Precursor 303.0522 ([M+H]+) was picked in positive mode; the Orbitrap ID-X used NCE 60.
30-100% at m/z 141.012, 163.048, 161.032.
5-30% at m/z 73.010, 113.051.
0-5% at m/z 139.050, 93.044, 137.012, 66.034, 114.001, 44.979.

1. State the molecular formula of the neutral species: C11H9F3N4OS
2. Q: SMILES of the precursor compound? Cc1nc(C(=O)Nc2ncc(C)s2)cc(C(F)(F)F)n1
